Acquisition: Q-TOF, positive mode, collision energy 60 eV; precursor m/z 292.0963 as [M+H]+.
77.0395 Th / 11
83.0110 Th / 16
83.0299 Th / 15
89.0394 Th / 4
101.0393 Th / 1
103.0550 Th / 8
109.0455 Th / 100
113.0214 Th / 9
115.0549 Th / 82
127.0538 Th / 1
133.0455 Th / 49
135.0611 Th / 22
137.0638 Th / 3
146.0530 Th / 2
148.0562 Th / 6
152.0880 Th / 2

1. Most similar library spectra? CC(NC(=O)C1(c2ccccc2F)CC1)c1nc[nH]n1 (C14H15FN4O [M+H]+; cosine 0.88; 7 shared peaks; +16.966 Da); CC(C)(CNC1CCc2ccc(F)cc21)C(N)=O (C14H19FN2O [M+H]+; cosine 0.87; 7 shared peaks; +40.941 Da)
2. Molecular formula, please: C13H13F4NO2
3. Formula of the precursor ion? C13H14F4NO2+
4. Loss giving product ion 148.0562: C4H7F3O2
5. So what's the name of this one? N-[(1R,2S)-2-(4-fluorophenyl)cyclopropyl]-2-(2,2,2-trifluoroethoxy)acetamide
6. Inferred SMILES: O=C(COCC(F)(F)F)NC1CC1c1ccc(F)cc1
